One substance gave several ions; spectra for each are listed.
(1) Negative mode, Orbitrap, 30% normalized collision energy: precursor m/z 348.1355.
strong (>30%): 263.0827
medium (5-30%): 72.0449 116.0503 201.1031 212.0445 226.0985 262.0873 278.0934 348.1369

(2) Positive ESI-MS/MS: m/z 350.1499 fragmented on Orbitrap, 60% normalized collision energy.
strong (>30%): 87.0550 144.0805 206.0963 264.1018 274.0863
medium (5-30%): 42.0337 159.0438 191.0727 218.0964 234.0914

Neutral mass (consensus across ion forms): 349.1428 from 348.1355 as [M-H]-; 349.1426 from 350.1499 as [M+H]+
Which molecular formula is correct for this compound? C20H19N3O3
Assigned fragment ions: from the [M+H]+ precursor, 274.0863 C18H12NO2+; 264.1018 C17H14NO2+; 206.0963 C15H12N+; 144.0805 C10H10N+; 87.0550 C3H7N2O+
Identify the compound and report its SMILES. CNC(=O)C1Cc2c([nH]c3ccccc23)C(c2ccc3c(c2)OCO3)N1
